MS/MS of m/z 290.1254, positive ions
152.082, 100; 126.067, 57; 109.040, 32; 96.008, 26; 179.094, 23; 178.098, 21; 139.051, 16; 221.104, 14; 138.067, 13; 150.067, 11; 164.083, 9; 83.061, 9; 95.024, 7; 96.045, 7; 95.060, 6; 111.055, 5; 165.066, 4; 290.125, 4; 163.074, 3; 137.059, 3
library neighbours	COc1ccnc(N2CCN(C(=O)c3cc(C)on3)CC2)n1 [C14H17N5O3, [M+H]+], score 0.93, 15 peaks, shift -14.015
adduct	[M+H]+
candidate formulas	C13H15N5O3 (+2.2 ppm), C11H17F2N5S (+2.9 ppm), C13H15F4N3 (-7.2 ppm); 26 CHNOPSFCl formulas within 10 ppm
formula	C13H15N5O3
fragments	221.104 C10H13N4O2+, 179.094 C8H11N4O+, 178.098 C9H12N3O+, 152.082 C7H10N3O+, 139.051 C6H7N2O2+, 126.067 C5H8N3O+, 109.040 C5H5N2O+, 96.008 C4H2NO2+
smiles	c1cnc(N2CCN(C(=O)c3ccon3)CC2)nc1OC
name	4-methoxy-2-[4-(1,2-oxazole-3-carbonyl)piperazin-1-yl]pyrimidine
instrument	Bruker timsTOF Pro 2
collision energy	40 eV
ccs	161.2
